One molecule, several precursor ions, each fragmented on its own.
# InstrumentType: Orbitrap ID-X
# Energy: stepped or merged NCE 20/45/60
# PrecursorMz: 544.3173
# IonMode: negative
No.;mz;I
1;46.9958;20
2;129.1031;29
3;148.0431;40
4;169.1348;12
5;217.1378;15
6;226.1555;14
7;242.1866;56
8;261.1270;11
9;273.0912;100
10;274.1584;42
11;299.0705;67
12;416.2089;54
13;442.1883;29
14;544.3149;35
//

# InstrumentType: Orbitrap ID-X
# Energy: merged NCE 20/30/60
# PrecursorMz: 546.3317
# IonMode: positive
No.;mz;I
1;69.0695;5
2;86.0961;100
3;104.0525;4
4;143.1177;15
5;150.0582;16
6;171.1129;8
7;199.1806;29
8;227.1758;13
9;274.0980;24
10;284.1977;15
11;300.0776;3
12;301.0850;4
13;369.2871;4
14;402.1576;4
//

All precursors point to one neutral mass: 545.3246 from 544.3173 as [M-H]-, 545.3244 from 546.3317 as [M+H]+.
1. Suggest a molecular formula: C25H47N5O6S
2. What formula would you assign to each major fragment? from the [M+H]+ precursor, 284.1977 C14H26N3O3+; 199.1806 C11H23N2O+; 150.0582 C5H12NO2S+; 143.1177 C7H15N2O+; 86.0961 C5H12N+
3. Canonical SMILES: CCC(C)C(N)C(=O)NC(C(=O)NCC(=O)NC(CC(C)C)C(=O)NC(CCSC)C(=O)O)C(C)CC
